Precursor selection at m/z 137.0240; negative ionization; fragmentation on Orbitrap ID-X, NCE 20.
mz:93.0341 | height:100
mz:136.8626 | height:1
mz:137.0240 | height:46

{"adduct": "[M-H]-", "candidate_formulas": "C5H8F2S (-1.5 ppm), C7H6O3 (-3.0 ppm)", "formula": "C7H6O3", "fragments": "93.0341 C6H5O-", "class": "Benzene and substituted derivatives / Benzoic acids and derivatives", "np_class": "Shikimates and Phenylpropanoids / Phenolic acids (C6-C1) / Simple phenolic acids", "smiles": "O=C(O)c1ccccc1O", "name": "salicylic acid"}
